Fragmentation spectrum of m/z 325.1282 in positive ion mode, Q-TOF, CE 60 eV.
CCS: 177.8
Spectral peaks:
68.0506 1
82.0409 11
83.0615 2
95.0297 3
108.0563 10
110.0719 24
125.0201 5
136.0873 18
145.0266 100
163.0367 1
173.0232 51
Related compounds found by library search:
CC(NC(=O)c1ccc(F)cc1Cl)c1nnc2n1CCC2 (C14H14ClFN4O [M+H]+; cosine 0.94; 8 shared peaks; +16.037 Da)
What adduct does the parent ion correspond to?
[M+H]+
Possible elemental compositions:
C10H13FN10O2 (+0.7 ppm), C15H15F3N4O (+3.5 ppm), C14H26Cl2N2S (+4.8 ppm), C14H25FO3S2 (-6.1 ppm), C10H16N10OS (-6.2 ppm); 52 CHNOPSFCl formulas within 10 ppm
Molecular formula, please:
C15H15F3N4O
Major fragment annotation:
145.0266 C7H4F3+; 136.0873 C7H10N3+; 125.0201 C7H3F2+
Identify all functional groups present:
amide, benzene ring, aryl fluoride
Proposed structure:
CC(NC(=O)c1ccc(C(F)F)c(F)c1)c1nnc2n1CCC2
